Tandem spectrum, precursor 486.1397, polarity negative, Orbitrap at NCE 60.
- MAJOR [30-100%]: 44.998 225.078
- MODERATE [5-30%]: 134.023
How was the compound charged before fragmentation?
[M+HCOO]-
Neutral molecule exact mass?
441.1413
Anyone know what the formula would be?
C22H18F3N5O2
Which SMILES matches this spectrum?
c1(=O)c2cnn(CCNC(=O)c3ccccc3C(F)(F)F)c2ncn1Cc1ccccc1
